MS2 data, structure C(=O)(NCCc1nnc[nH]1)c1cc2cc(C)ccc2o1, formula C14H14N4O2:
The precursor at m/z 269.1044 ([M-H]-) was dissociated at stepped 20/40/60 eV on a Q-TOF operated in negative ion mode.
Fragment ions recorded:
130.042 2
131.050 41
137.046 100
269.105 57
CCS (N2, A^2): 169.2
